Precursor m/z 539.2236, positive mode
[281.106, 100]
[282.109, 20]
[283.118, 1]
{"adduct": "[2M+Na]+", "neutral_mass": "258.1168", "formula": "C15H15FN2O", "instrument": "Bruker timsTOF Pro 2", "collision_energy": "40 eV", "ccs": "224.8"}
